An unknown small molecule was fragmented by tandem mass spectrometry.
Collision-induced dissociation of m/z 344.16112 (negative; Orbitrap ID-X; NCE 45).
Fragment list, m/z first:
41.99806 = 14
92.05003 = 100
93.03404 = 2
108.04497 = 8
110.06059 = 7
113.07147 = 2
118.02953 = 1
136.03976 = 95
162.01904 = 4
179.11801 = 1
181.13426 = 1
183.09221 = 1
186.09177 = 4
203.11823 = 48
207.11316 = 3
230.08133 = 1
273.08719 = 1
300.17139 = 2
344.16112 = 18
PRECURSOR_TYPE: [M-H]-. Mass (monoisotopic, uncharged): 345.1689. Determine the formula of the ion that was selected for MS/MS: C18H22N3O4-. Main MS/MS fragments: 203.11823 C12H15N2O-, 136.03976 C7H6NO2-, 92.05003 C6H6N-. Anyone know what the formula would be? C18H23N3O4. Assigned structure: O=C(O)c1ccc(NC(=O)C2CCN(C(=O)N3CCCC3)CC2)cc1.
